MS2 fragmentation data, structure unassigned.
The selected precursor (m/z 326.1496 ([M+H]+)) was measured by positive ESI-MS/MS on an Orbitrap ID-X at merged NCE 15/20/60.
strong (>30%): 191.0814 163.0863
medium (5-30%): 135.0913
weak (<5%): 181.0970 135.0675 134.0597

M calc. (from [M+H]+): 326.1496 - 1.0073 = 325.1423 Da
Got 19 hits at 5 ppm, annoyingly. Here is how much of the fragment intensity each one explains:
C18H19N3O3 -1.0 ppm, 100%
C13H20ClN7O +1.7 ppm, 100%
C12H20N7O2P +2.2 ppm, 100%
Fragment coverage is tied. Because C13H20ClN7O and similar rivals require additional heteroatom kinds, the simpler C18H19N3O3 is chosen (-1.0 ppm; RDBE 11).
Key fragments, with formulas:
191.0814 C10H11N2O2+, loss of C8H9NO
163.0863 C9H11N2O+, loss of C9H9NO2
135.0913 C8H11N2+, loss of C10H9NO3
135.0675 C8H9NO+, loss of C10H11N2O2
Each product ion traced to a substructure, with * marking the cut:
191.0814 *C(=O)Cn1nc2c(cc1=O)CCCC2
163.0863 *Cn1nc2c(cc1=O)CCCC2
135.0675 *Nc1ccc(C(C)=O)cc1
The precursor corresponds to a C18H19N3O3 species with structure CC(=O)c1ccc(NC(=O)Cn2nc3c(cc2=O)CCCC3)cc1.
